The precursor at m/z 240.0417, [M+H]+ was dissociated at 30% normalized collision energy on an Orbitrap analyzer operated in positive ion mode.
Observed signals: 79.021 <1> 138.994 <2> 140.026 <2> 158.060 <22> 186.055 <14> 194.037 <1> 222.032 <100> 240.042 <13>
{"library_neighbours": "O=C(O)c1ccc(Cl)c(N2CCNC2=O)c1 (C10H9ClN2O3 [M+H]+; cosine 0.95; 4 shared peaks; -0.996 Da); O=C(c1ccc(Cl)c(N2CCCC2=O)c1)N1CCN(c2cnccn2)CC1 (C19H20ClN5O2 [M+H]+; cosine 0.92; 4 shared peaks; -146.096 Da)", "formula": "C11H10ClNO3", "precursor_ion": "C11H11ClNO3+", "smiles": "O=C(O)c1ccc(Cl)c(N2CCCC2=O)c1"}
